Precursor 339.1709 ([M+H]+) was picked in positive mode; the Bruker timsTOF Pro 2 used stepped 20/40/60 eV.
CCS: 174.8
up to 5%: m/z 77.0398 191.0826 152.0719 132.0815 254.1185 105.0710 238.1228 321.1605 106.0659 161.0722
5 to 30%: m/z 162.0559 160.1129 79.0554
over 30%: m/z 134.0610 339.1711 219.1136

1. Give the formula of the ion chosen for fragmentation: C20H23N2O3+
2. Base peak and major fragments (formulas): 219.1136 C12H15N2O2+; 162.0559 C9H8NO2+; 160.1129 C11H14N+; 134.0610 C8H8NO+; 79.0554 C6H7+
3. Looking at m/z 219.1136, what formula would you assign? C12H15N2O2+
4. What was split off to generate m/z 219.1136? C8H8O
5. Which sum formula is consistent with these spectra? C20H22N2O3
6. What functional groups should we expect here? amide; benzene ring; pyridine
7. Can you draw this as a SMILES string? c1cccc(C2CN(C(=O)c3cc4c(cn3)OCCC4)CCCO2)c1
